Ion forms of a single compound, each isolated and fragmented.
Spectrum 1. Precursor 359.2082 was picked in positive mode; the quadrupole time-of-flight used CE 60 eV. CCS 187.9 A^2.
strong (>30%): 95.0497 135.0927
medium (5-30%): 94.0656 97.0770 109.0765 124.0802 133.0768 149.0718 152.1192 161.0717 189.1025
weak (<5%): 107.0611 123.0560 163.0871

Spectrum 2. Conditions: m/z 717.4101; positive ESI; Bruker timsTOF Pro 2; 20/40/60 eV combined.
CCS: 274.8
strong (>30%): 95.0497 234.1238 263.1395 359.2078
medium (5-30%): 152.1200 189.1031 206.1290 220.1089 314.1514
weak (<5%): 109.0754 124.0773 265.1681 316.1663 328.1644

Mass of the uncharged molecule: 358.2009 from 359.2082 as [M+H]+, 358.2014 from 717.4101 as [2M+H]+.
Formula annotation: C19H26N4O3. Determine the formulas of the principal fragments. from the [M+H]+ precursor, 152.1192 C8H14N3+; 135.0927 C8H11N2+; 133.0768 C8H9N2+; 109.0765 C6H9N2+; 95.0497 C6H7O+. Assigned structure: Cc1ccoc1CN(C)C(=O)C1CC(=O)N(CC)C1c1cnn(C)c1C.
